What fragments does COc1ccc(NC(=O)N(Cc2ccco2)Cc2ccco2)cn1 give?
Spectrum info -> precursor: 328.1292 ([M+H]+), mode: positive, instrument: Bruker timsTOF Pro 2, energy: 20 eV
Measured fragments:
151.0506 ... 100% = C7H7N2O2+ / 328.1301 ... 50% = C17H18N3O4+ / 81.0340 ... 9% = C5H5O+ / 178.0868 ... 8% = C10H12NO2+ / 149.0599 ... 2%
CCS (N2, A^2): 176.8
